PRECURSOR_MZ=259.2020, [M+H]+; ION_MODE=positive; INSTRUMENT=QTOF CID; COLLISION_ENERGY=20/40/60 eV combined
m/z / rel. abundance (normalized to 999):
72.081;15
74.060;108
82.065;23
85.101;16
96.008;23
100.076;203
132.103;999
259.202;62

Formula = C13H26N2O3
Smiles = COCC1CN(C(=O)NC(C)C(C)(C)C)CCO1
